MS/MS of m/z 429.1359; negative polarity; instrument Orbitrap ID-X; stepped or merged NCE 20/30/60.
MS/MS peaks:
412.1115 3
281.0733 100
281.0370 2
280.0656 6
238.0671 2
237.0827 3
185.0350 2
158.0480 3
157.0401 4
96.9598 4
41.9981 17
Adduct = [M-H]-
Formula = C24H19FN4O3
Smiles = NC(=O)Nc1ccc(CNC(=O)c2ccccc2-c2ncc(-c3ccc(F)cc3)o2)cc1
